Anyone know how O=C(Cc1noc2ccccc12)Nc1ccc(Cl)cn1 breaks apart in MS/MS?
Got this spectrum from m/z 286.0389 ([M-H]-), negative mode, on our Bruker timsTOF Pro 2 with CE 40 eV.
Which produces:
INTENSE, above 30% of base peak: 118.030 [C7H4NO-] 132.046 [C8H6NO-]
MODERATE, 5-30%: 102.037 [C7H4N-]
FAINT, below 5%: 92.026 105.034 157.062
